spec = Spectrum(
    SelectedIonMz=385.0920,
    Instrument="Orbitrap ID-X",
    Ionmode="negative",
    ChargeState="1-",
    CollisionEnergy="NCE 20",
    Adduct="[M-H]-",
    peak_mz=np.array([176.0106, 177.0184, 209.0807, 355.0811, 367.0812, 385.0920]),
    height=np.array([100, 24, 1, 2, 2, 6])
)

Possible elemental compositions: C10H15F4N8O2P (+0.3 ppm), C15H25Cl2FN2O2S (-1.3 ppm), C20H18O8 (-2.3 ppm); 89 CHNOPSFCl formulas within 5 ppm. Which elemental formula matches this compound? C20H18O8. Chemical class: Lignans, neolignans and related compounds > Coumarinolignans. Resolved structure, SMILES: COc1cc(C2Oc3cc4oc(=O)ccc4cc3OC2CO)cc(OC)c1O. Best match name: Moluccanin. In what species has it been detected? Aleurites moluccanus.
